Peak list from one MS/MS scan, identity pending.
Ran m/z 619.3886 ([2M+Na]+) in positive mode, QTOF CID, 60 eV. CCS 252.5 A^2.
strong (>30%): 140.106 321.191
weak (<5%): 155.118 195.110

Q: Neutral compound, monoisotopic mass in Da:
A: 298.2005
Q: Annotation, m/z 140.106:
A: C6H15NNaO+
Q: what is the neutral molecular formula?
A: C14H26N4O3
Q: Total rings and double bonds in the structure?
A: 4
Q: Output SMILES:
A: c1(CNC(=O)N(CC)CC(C)(C)O)noc(C(C)(C)C)n1
